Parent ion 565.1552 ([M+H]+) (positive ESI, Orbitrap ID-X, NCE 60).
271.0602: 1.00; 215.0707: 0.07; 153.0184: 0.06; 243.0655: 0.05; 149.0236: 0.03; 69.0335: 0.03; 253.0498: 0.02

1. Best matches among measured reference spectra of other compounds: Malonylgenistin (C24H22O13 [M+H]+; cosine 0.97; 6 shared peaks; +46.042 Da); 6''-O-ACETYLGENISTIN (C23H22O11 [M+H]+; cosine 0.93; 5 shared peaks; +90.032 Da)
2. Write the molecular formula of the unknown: C26H28O14
3. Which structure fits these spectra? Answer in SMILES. O=c1c(-c2ccc(O)cc2)coc2cc(OC3OC(COC4OCC(O)(CO)C4O)C(O)C(O)C3O)cc(O)c12
4. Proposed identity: Ambocin
5. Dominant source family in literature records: Fabaceae
